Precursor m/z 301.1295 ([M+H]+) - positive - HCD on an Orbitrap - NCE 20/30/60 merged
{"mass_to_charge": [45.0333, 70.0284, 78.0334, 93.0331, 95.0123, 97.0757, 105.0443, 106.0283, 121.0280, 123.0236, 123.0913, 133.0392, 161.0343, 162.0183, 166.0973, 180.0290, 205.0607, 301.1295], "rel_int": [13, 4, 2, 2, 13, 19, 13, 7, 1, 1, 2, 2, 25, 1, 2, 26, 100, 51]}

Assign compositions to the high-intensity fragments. 205.0607 C10H9N2O3+, 161.0343 C8H5N2O2+, 97.0757 C5H9N2+. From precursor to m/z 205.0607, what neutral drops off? C5H8N2. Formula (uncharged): C15H16N4O3. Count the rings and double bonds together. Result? 10. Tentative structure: Cc1cc(C)n(CCNC(=O)c2cc(-c3ccco3)on2)n1.
